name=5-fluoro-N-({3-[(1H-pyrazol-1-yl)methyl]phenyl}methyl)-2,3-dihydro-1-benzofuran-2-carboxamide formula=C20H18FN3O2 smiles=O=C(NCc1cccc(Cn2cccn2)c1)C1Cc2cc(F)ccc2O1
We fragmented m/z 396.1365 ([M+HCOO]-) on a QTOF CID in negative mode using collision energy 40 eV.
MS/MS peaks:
msms = {137.040: 100, 165.036: 33, 350.130: 25, 135.025: 11, 350.142: 6, 158.057: 6, 115.017: 4, 111.025: 4}
Ion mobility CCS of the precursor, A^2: 194.5
